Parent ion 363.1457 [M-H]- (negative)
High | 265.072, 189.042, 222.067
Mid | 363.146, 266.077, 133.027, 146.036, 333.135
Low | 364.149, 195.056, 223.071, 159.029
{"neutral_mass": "364.1535", "formula": "C20H20N4O3", "groups": "amide, benzene ring, pyridine, imidazole", "name": "6-{1-phenyl-7-oxa-2-azaspiro[3.5]nonane-2-carbonyl}-1H,2H,3H-imidazo[4,5-b]pyridin-2-one", "smiles": "O=C(c1cnc2[nH]c(=O)[nH]c2c1)N1CC2(CCOCC2)C1c1ccccc1", "instrument": "Bruker timsTOF Pro 2", "collision_energy": "40 eV", "ccs": "205.6"}
